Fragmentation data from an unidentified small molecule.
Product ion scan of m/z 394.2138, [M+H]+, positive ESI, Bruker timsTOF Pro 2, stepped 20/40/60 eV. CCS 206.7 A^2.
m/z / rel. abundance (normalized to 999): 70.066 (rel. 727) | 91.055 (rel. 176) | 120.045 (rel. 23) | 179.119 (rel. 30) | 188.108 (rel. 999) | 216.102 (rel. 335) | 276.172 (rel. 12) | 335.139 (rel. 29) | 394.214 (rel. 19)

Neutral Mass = 393.2052
Precursor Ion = C23H28N3O3+
Fragments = 216.102 C13H14NO2+, 188.108 C12H14NO+, 70.066 C4H8N+
Diagnostic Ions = 91.055 = benzyl/tropylium; 70.066 = pyrrolinium (proline/pyrrolidine immonium)
Formula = C23H27N3O3
Rdbe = 12
Groups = amide, benzene ring, pyrrolidine
Smiles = CC(C)NC(=O)c1ccc(NC(=O)C2CCCN2C(=O)Cc2ccccc2)cc1
